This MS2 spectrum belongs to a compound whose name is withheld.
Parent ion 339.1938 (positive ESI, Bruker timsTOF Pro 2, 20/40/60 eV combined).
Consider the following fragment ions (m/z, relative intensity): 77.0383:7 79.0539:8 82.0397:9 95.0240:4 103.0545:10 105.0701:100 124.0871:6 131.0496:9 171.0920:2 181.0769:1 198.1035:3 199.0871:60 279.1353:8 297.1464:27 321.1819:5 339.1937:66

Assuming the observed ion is [M+H]+, M is 339.1938 - 1.0073 = 338.1865 Da.
34 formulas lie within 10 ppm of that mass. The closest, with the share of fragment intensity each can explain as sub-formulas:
C20H25F3O +2.3 ppm, 59%
C18H22N6O +3.0 ppm, 90%
C18H30N2S2 +4.4 ppm, 56%
With C18H22N6O, the peak at m/z 199.0871 becomes C12H11N2O+; with C20H25F3O it stays unassigned.
We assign C18H22N6O, which fits the MS/MS peaks best (+3.0 ppm; RDBE = 11).
Diagnostic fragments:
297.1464 C15H17N6O+, loss of propene (C3H6)
279.1353 C15H15N6+, loss of C3H8O
199.0871 C12H11N2O+, loss of C6H12N4
124.0871 C6H10N3+, loss of C12H13N3O
105.0701 C8H9+, loss of C10H14N6O
103.0545 C8H7+, loss of C10H16N6O
82.0397 C3H4N3+, loss of C15H19N3O
79.0539 C6H7+, loss of C12H16N6O
77.0383 C6H5+, loss of C12H18N6O; phenyl
Identified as CC(C)n1ncnc1CNC(=O)c1ccn(CCc2ccccc2)n1 (molecular formula C18H22N6O).
